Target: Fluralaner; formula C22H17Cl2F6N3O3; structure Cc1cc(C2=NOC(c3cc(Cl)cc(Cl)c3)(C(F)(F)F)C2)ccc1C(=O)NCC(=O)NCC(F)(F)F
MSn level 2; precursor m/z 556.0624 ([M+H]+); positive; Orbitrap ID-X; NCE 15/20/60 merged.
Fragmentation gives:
400.0113:32[C18H11Cl2F3NO2+] 160.0390:100[C9H6NO2+] 132.0438:16[C8H6NO+] 58.0649:24
